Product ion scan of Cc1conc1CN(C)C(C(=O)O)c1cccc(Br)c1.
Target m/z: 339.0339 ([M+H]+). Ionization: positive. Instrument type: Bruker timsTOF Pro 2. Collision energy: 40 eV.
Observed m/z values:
strong (>30%): 134.037 [C8H6O2+] 293.029 [C13H14BrN2O+]
medium (5-30%): 96.045 [C5H6NO+] 127.087 [C6H11N2O+] 143.074 195.975 [C8H7BrN+] 209.992 [C9H9BrN+] 212.955 [C8H6BrO2+] 221.992 [C10H9BrN+]
weak (<5%): 168.965 [C7H6Br+] 184.960 [C7H6BrO+] 197.991 [C8H9BrN+]
CCS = 167.6
